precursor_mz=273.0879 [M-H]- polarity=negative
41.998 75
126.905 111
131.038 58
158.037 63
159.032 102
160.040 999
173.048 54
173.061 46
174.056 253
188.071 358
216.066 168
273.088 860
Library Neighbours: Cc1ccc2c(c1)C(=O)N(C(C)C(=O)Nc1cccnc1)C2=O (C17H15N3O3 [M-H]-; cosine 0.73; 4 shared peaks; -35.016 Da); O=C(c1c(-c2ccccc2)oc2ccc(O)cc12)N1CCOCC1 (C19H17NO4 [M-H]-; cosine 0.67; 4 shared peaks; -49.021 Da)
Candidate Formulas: C14H14N2O4 (-0.7 ppm), C9H15ClN6O2 (+2.5 ppm), C15H15FN2S (+4.3 ppm), C7H11F5N6 (-5.0 ppm); 15 CHNOPSFCl formulas within 5 ppm
Formula: C14H14N2O4
Fragments: 188.071 C11H10NO2-, 174.056 C10H8NO2-, 160.040 C9H6NO2-
Rdbe: 9
Smiles: CN1C(=O)CCC(N2Cc3ccc(O)cc3C2=O)C1=O
Instrument: Orbitrap ID-X, MSn scans merged into one pseudo-MS2
Collision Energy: stepped or merged NCE 20/40/45/60
